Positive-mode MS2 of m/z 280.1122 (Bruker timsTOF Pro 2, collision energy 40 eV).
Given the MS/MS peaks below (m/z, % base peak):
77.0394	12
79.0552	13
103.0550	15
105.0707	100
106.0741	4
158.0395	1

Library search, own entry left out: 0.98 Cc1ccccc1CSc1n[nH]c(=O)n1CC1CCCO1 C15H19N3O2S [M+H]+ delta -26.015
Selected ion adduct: [M+H]+
Candidate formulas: C13H17N3O2S (+2.8 ppm), C11H22NO3PS (-3.1 ppm), C10H16ClF2N5 (-4.7 ppm), C7H17ClF3N5O (-8.8 ppm), C10H21N3O2S2 (-9.3 ppm); 24 CHNOPSFCl formulas within 10 ppm
Best-fit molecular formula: C13H17N3O2S
Indicative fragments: 77.0394 = phenyl
What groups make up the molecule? alcohol, thioether, benzene ring
Suggested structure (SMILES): O=c1[nH]nc(SCCCO)n1CCc1ccccc1
